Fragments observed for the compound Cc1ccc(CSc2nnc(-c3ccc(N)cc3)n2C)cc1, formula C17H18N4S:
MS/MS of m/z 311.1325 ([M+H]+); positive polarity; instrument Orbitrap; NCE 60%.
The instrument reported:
57.0447 [0.05]
79.0541 [0.08]
103.0540 [0.04]
105.0697 [1.00]
107.0602 [0.05]
118.0525 [0.05]
119.0603 [0.03]
134.0712 [0.05]
148.0868 [0.04]
151.0323 [0.07]
205.0543 [0.03]
207.0699 [0.68]
